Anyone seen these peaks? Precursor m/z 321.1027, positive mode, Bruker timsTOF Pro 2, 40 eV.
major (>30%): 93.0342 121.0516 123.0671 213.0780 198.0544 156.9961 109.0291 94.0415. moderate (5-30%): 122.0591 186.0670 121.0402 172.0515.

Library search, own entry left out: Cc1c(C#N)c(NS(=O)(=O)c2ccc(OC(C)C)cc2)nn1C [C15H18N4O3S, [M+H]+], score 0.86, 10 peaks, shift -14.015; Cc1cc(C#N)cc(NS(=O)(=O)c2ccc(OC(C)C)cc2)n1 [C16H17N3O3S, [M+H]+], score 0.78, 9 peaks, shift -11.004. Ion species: [M+H]+. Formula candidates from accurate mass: C10H15F2N6O2P (-2.5 ppm), C14H22ClO4P (+3.1 ppm), C14H16N4O3S (+3.5 ppm), C21H17ClO (-4.3 ppm), C15H9FN8 (+6.3 ppm); 71 CHNOPSFCl formulas within 10 ppm. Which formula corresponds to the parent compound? C14H16N4O3S. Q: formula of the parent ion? C14H17N4O3S+. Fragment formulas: 156.9961 C6H5O3S+, 123.0671 C5H7N4+, 121.0516 C5H5N4+, 94.0415 C4H4N3+, 93.0342 C6H5O+. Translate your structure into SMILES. CC(C)Oc1ccc(S(=O)(=O)Nc2nn(C)cc2C#N)cc1.
